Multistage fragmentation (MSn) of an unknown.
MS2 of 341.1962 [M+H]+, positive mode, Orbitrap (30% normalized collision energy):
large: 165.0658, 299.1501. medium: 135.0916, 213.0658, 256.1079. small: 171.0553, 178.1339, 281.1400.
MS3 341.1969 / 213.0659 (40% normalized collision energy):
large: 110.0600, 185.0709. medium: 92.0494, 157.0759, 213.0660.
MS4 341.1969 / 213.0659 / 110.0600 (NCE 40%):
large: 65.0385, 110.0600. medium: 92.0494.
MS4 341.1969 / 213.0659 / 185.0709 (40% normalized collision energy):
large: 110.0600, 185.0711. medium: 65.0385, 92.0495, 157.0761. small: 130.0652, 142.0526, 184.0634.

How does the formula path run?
C19H25N4O2+, minus C7H16N2 gives C12H9N2O2+, minus CO gives C11H9N2O+
Top-ranked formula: C19H24N4O2. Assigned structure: c1(C(=O)N2CCN(c3cc(C)ccn3)CC2)cccc(OC(C)C)n1.
